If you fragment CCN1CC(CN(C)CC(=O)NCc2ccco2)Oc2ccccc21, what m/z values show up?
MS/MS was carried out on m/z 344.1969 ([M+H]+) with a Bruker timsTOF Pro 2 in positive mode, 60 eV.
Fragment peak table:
30-100%: [81.034; 84.081; 120.045; 148.077]
5-30%: [77.039; 91.054; 93.034; 103.056; 133.052; 134.061; 146.061; 160.077; 174.091]
0-5%: [65.039; 92.050; 118.065; 121.065; 122.061; 130.066; 176.108]
CCS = 179.4
